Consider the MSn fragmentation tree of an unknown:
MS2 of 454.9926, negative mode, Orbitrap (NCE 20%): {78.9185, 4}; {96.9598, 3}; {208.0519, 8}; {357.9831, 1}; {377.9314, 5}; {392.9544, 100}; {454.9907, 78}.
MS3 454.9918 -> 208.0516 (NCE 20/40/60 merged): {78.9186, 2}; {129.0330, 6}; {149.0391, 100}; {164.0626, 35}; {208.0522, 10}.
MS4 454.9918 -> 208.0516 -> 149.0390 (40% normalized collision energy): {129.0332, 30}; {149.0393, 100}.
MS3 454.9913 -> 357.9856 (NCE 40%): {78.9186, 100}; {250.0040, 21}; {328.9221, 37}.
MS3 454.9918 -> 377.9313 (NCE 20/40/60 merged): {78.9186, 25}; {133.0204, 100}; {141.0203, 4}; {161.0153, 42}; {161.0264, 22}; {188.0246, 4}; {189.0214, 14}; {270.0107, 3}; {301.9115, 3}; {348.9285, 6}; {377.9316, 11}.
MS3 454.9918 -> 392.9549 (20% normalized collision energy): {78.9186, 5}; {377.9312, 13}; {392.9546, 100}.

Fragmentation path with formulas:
C17H14BrClFN4O3- -(C2H6O2)-> C15H8BrClFN4O-
Question: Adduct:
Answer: [M-H]-
Question: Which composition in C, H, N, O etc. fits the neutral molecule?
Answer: C17H15BrClFN4O3
Question: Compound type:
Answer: Benzimidazoles
Question: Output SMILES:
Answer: Cn1cnc2c(F)c(Nc3ccc(Br)cc3Cl)c(C(=O)NOCCO)cc21
Question: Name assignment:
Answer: Selumetinib
